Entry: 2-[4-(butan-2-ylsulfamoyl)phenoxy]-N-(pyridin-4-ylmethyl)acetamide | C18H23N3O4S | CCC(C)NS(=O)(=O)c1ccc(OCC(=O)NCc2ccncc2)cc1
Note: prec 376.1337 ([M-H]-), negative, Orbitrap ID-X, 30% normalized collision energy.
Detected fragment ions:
# 0-5%
93.034 [C6H5O-]
# 5-30%
44.998, 148.040 [C8H6NO2-], 198.023 [C8H8NO3S-], 212.075 [C10H14NO2S-], 227.086 [C10H15N2O2S-], 280.087, 316.112 [C16H18N3O2S-], 376.136
# 30-100%
228.070 [C10H14NO3S-], 318.129 [C16H20N3O2S-]
